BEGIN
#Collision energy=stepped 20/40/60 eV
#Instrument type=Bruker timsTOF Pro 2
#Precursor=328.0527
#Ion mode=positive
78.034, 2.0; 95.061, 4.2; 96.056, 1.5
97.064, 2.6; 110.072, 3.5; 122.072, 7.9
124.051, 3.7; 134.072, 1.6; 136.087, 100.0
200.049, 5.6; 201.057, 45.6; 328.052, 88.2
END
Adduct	[M+H]+
Formula	C13H14ClN3O3S
Smiles	C1Cc2nnc(COc3ccc(Cl)cc3)n2CCS1(=O)=O
Name	3-[(4-chlorophenoxy)methyl]-5H,6H,8H,9H-7lambda6-[1,2,4]triazolo[4,3-d][1,4]thiazepine-7,7-dione
